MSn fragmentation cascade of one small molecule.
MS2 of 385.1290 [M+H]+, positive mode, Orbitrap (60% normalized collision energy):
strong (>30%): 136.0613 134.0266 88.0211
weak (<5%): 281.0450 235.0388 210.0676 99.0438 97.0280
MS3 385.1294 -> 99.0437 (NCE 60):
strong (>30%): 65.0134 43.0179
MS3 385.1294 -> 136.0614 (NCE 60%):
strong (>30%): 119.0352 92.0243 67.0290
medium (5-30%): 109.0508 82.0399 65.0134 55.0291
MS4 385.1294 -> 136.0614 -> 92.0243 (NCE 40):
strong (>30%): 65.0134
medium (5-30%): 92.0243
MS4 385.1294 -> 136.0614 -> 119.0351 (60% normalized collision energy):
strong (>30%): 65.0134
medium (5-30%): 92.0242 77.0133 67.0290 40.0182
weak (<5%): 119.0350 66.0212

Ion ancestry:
C14H21N6O5S+ -(C9H14N6O3S)-> C5H7O2+
C14H21N6O5S+ -(C9H15NO5S)-> C5H6N5+ -(CH4N2)-> C4H2N3+
C14H21N6O5S+ -(C9H15NO5S)-> C5H6N5+ -(H3N)-> C5H3N4+
What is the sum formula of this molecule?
C14H20N6O5S
Classify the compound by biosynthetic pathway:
Carbohydrates; Nucleosides; Purine nucleos(t)ides
Resolved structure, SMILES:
Nc1ncnc2c1ncn2C1OC(CSCCC(N)C(=O)O)C(O)C1O
Which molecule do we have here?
S-adenosylhomocysteine
Organisms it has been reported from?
Homo sapiens, Arabidopsis thaliana
